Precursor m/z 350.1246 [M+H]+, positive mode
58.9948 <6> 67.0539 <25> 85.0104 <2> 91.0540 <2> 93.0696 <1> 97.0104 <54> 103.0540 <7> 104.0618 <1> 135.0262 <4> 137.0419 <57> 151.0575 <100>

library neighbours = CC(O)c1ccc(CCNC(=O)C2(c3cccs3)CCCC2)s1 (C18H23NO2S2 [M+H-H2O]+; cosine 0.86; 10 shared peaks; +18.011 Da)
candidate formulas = C18H23NO2S2 (+0.9 ppm), C11H20F4N3O3P (-1.5 ppm), C12H20ClF4N3O2 (-2.0 ppm); 38 CHNOPSFCl formulas within 5 ppm
formula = C18H23NO2S2
smiles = CC(O)(CNC(=O)C1(c2cccs2)CCCC1)Cc1ccsc1
instrument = Orbitrap ID-X
collision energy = NCE 60
